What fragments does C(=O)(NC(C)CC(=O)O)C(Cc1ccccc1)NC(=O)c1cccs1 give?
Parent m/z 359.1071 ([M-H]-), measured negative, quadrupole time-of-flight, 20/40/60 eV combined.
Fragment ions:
x:359.107 | i:1.000 | ion:C18H19N2O4S-
x:273.070 | i:0.719 | ion:C14H13N2O2S-
x:256.044 | i:0.121 | ion:C14H10NO2S-
x:189.067 | i:0.277 | ion:C10H9N2O2-
x:126.002 | i:0.123 | ion:C5H4NOS-
x:98.012 | i:0.199
Ion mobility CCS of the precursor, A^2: 184.6
